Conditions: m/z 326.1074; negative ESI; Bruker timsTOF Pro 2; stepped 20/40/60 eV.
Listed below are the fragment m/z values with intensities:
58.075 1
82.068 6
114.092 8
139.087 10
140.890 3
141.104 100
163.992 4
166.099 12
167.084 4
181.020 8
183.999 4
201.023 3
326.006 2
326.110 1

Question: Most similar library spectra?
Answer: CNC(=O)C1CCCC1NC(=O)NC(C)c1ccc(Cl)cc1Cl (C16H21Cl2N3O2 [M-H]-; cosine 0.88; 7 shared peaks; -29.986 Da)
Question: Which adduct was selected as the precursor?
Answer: [M-H]-
Question: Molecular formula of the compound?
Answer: C15H19ClFN3O2
Question: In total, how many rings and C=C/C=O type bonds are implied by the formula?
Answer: 7
Question: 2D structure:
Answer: CNC(=O)C1CCCC1NC(=O)NCc1ccc(Cl)cc1F
